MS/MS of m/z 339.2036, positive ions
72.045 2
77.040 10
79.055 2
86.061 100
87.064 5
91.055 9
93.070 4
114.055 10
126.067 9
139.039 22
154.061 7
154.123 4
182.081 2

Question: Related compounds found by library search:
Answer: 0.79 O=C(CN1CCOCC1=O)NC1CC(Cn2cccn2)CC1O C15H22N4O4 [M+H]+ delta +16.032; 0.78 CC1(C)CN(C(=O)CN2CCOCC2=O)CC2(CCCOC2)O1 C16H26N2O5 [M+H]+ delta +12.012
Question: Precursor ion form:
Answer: [M+H]+
Question: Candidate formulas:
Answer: C9H23F5N8 (-0.8 ppm), C16H32ClFN2S (+1.3 ppm), C16H26N4O4 (+2.7 ppm), C15H29F2N2O2P (+8.4 ppm); 27 CHNOPSFCl formulas within 10 ppm
Question: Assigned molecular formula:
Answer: C16H26N4O4
Question: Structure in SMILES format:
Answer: COc1nn(C)cc1NC(=O)N1CCOCC1C1CCCC1OC
Question: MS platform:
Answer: Bruker timsTOF Pro 2
Question: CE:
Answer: 60 eV
Question: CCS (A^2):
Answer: 178.1
